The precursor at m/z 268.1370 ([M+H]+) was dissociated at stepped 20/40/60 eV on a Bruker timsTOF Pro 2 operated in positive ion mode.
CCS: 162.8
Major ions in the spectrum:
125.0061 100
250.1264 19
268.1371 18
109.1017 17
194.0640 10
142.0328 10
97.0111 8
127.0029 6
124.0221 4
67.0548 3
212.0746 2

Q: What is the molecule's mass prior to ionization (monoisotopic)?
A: 267.1293
Q: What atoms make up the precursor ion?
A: C14H22NO2S+
Q: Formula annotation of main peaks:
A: 250.1264 C14H20NOS+, 194.0640 C10H12NOS+, 142.0328 C6H8NOS+, 125.0061 C6H5OS+, 124.0221 C6H6NS+, 109.1017 C8H13+, 97.0111 C5H5S+
Q: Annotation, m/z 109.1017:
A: C8H13+
Q: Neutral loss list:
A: H2O (water) to 250.1264
Q: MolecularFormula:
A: C14H21NO2S
Q: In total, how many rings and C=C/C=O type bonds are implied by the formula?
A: 5
Q: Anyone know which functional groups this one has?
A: amide, thiophene
Q: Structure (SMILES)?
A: c1(C)ccc(C(=O)NC2CC(C)(C)OC2(C)C)s1
